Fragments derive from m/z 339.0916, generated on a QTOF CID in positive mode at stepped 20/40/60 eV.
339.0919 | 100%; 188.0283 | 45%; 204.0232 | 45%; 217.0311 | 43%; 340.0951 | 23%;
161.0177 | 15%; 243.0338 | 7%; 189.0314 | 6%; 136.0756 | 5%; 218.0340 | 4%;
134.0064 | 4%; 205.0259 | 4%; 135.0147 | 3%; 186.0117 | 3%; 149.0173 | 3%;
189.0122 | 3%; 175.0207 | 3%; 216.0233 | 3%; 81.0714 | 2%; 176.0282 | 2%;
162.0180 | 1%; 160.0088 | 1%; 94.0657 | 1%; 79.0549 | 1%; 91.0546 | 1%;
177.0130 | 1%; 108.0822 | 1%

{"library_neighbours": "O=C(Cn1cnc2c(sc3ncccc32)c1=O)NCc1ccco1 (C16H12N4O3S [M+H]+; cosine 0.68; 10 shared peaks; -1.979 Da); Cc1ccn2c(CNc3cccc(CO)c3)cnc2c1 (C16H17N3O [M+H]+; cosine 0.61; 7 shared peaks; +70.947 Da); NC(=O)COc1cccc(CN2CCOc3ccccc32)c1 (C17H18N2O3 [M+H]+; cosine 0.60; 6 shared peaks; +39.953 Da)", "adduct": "[M+H]+", "candidate_formulas": "C17H14N4O2S (+1.7 ppm), C10H14F3N6O2P (-7.3 ppm), C21H16ClFO (-9.0 ppm); 105 CHNOPSFCl formulas within 10 ppm", "formula": "C17H14N4O2S", "fragments": "204.0232 C9H6N3OS+; 188.0283 C9H6N3S+; 186.0117 C9H4N3S+; 136.0756 C8H10NO+", "rdbe": "13", "smiles": "c12onc(Cn3cnc4c(sc5ncccc54)c3=O)c1CCCC2"}
